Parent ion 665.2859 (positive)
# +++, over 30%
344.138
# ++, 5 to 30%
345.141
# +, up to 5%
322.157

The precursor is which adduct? [2M+Na]+. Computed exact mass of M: 321.1477. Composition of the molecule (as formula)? C19H19N3O2. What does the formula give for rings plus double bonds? 12. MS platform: Bruker timsTOF Pro 2. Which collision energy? 20/40/60 eV combined. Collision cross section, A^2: 261.4.
